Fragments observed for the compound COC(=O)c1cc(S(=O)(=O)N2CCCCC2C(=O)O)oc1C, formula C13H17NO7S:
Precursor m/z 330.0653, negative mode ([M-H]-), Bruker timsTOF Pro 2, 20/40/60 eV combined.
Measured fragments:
s 30-100%:
139.0408, 203.0025, 330.0650
m 5-30%:
65.0039
w 0-5%:
107.0131, 228.0613
Ion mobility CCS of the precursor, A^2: 180.3
